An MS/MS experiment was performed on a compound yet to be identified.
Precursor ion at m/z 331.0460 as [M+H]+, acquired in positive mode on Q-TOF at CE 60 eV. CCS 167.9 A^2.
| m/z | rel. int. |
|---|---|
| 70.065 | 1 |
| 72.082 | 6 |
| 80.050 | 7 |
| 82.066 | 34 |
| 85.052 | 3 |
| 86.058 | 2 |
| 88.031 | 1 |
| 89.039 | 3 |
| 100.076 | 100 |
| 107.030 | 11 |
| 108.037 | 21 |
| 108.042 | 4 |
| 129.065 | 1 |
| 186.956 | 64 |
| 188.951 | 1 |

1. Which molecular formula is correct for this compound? C13H16BrFN2O2
2. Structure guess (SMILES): CC1OCCNC1C(=O)NCc1ccc(F)cc1Br
